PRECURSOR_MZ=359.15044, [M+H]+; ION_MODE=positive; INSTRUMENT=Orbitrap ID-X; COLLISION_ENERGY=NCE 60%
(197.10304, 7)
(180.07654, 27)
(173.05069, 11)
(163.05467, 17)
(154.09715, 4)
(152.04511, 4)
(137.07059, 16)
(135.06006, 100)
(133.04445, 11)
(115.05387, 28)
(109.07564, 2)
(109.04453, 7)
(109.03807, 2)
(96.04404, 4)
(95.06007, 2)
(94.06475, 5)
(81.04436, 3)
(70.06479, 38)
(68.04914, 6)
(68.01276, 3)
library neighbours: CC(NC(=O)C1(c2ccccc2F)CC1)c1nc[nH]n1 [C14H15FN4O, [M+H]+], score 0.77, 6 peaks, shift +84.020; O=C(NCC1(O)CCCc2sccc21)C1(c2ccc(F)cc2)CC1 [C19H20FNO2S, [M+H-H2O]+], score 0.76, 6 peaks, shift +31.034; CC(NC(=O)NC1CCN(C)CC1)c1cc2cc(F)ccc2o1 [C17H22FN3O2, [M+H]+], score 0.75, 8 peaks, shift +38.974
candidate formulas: C11H27N4O5PS (-2.3 ppm), C18H19FN4O3 (-2.7 ppm), C9H21F2N8O3P (-3.0 ppm); 41 CHNOPSFCl formulas within 5 ppm
formula: C18H19FN4O3
fragments: 180.07654 C8H10N3O2+, 135.06006 C9H8F+, 133.04445 C9H6F+, 115.05387 C9H7+, 70.06479 C4H8N+
smiles: O=C(CC=Cc1ccccc1F)NC1CCN(c2cc(=O)[nH]c(=O)[nH]2)C1
